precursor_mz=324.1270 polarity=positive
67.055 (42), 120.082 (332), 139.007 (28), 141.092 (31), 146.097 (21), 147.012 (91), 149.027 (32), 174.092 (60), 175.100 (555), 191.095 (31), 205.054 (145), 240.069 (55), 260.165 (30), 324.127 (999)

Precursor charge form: [M+H]+
Candidate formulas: C16H21NO4S (+1.8 ppm), C19H18ClN3 (+2.5 ppm), C12H20F2N3O3P (-4.1 ppm), C12H21NO9 (-5.9 ppm), C12H14F5N5 (+8.6 ppm); 44 CHNOPSFCl formulas within 10 ppm
Identify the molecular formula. C16H21NO4S
Which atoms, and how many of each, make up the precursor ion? C16H22NO4S+
Assigned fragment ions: 205.054 C8H13O4S+; 175.100 C11H13NO+; 120.082 C8H10N+
Total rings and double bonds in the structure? 7
Predicted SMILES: CC(C(=O)N1CCc2ccccc21)S(=O)(=O)CC1CCCO1
Assigned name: 1-(2,3-dihydro-1H-indol-1-yl)-2-[(oxolan-2-yl)methanesulfonyl]propan-1-one
Which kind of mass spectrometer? Bruker timsTOF Pro 2
CE: 20 eV
CCS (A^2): 169.3
